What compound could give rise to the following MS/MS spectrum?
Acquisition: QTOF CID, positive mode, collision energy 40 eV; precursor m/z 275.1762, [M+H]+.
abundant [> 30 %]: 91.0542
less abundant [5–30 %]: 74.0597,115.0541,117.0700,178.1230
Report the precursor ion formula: C16H23N2O2+
Which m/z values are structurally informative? 91.0542 = benzyl/tropylium
Chemical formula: C16H22N2O2
Groups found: urea, benzene ring, morpholine
Report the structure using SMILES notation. C=CC(C)NC(=O)N1CCOC(Cc2ccccc2)C1
